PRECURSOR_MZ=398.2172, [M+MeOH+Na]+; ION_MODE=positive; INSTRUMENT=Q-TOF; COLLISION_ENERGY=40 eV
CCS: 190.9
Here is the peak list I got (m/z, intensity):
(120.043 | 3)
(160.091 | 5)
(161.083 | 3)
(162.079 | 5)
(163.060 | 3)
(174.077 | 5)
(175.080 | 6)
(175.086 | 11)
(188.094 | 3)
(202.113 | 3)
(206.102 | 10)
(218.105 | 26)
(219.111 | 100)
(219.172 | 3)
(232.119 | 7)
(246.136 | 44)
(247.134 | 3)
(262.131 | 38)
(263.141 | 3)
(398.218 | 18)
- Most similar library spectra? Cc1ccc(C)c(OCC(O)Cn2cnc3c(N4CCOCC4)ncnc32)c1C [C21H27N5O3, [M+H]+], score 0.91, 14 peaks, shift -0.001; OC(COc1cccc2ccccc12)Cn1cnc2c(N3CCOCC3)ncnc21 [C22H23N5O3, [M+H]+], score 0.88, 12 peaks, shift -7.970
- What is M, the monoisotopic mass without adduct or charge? 343.2008
- What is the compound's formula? C18H25N5O2
- Which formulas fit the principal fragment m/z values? 246.136 C12H16N5O+; 232.119 C11H14N5O+; 219.111 C10H16N2NaO2+; 218.105 C10H12N5O+; 188.094 C9H10N5+
- Rings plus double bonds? 9
- Resolved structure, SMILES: N#Cc1ccc(N2CCC(NC(=O)N3CCC(CO)CC3)CC2)nc1
